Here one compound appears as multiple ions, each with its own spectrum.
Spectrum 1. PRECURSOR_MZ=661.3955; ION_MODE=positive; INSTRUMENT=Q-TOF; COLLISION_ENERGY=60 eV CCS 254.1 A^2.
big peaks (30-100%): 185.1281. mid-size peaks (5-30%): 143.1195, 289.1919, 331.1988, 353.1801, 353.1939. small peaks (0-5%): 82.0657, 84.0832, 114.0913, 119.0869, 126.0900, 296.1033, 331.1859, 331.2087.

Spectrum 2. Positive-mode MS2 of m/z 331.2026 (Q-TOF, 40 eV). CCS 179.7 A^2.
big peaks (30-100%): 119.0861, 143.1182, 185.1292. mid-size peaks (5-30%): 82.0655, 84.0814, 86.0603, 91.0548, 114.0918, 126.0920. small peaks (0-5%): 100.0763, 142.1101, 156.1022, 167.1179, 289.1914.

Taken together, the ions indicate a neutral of 330.1941 from 661.3955 as [2M+H]+; 330.1953 from 331.2026 as [M+H]+.
1. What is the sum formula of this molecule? C19H26N2O3
2. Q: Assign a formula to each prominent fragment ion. from the [2M+H]+ precursor, 289.1919 C17H25N2O2+, 185.1281 C9H17N2O2+, 143.1195 C7H15N2O+, 82.0657 C5H8N+
3. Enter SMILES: CC(=O)N1CCOC2CCN(C(=O)Cc3cc(C)ccc3C)CC21
4. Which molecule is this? 1-{4-acetyl-octahydro-2H-pyrido[4,3-b][1,4]oxazin-6-yl}-2-(2,5-dimethylphenyl)ethan-1-one
